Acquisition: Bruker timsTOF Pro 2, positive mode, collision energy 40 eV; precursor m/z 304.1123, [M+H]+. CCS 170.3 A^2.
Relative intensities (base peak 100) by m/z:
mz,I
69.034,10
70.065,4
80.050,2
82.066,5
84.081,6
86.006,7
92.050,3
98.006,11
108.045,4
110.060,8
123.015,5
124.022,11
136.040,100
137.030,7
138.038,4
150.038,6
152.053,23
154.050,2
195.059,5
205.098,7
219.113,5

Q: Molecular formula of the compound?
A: C15H17N3O2S
Q: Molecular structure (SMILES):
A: O=C(c1cc(C2CC2)on1)N1CCCCC1c1nccs1
Q: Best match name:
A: 1-(5-cyclopropyl-1,2-oxazole-3-carbonyl)-2-(1,3-thiazol-2-yl)piperidine
